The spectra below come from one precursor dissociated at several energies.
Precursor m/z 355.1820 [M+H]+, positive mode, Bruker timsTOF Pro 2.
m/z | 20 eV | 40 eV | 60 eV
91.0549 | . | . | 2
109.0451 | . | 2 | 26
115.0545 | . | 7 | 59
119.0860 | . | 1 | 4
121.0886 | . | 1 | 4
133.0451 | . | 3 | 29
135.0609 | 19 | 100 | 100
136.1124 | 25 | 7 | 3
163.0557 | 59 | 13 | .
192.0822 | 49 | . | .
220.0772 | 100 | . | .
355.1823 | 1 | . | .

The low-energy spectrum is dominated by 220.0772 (C12H11FNO2+), the high-energy spectrum by 135.0609 (C9H8F+).
Peak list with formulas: 220.0772 C12H11FNO2+; 192.0822 C11H11FNO+; 163.0557 C10H8FO+; 136.1124 C9H14N+; 135.0609 C9H8F+; 133.0451 C9H6F+; 115.0545 C9H7+; 109.0451 C7H6F+. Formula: C21H23FN2O2. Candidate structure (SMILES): Cc1cc(C)c(NC(=O)CNC(=O)C2(c3ccc(F)cc3)CC2)c(C)c1.
